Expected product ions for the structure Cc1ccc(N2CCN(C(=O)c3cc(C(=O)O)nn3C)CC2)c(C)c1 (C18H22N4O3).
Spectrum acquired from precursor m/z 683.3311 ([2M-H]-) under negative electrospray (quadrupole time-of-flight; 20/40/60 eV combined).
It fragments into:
(341.1634, 100) [C18H21N4O3-] (297.1728, 29) [C17H21N4O-] (150.0672, 5) [C7H8N3O-] (81.0466, 3) [C4H5N2-] (107.0619, 3) (189.1036, 2) [C11H13N2O-] (185.1086, 2) [C12H13N2-]
